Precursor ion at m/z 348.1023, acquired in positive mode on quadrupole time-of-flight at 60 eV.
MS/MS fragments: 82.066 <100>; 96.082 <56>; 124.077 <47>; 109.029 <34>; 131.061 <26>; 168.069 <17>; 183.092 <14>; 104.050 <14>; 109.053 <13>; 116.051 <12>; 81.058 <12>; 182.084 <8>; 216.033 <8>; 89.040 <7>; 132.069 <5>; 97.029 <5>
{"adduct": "[M+H]+", "neutral_mass": "347.0940", "precursor_ion": "C16H18N3O4S+", "fragments": "183.092 C12H11N2+; 131.061 C8H7N2+; 116.051 C8H6N+; 109.029 C6H5O2+; 82.066 C5H8N+", "formula": "C16H17N3O4S", "smiles": "N(C(=O)c1cc(S(=O)(=O)N(C)C)oc1C)c1ccc2[nH]ccc2c1"}
